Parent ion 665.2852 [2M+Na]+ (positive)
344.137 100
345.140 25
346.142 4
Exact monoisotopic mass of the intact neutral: 321.1477. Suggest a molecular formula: C19H19N3O2. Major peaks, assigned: 344.137 C19H19N3NaO2+. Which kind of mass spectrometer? Bruker timsTOF Pro 2. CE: 20 eV. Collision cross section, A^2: 246.2.
